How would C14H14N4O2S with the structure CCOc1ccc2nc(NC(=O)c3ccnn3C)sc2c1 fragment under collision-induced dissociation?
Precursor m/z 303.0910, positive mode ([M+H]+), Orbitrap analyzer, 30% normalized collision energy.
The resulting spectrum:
83.060 88 C4H7N2+
109.039 999 C5H5N2O+
173.021 27
196.043 23
221.038 441 C10H9N2O2S+
285.081 105 C14H13N4OS+
303.091 298 C14H15N4O2S+
